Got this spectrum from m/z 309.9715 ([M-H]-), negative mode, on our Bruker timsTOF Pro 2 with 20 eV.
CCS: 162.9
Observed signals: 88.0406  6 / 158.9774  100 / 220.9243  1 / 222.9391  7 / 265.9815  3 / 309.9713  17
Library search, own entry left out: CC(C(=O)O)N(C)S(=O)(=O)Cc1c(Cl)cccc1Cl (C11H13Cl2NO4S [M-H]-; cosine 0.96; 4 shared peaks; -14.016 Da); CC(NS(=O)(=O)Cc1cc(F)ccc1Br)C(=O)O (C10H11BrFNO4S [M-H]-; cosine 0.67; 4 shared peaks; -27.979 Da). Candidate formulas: C10H11Cl2NO4S (+0.6 ppm), C8H7ClFN3O5S (+2.8 ppm), C11H12Cl2FNS2 (+5.0 ppm), C11H6ClN3O4S (+6.5 ppm), C10H5ClF3NO5 (-6.6 ppm); 64 CHNOPSFCl formulas within 10 ppm. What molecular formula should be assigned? C10H11Cl2NO4S. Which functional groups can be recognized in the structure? carboxylic acid; sulfonamide; benzene ring; aryl chloride. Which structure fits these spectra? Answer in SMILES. CN(CC(=O)O)S(=O)(=O)Cc1c(Cl)cccc1Cl. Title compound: 2-[N-methyl(2,6-dichlorophenyl)methanesulfonamido]acetic acid.
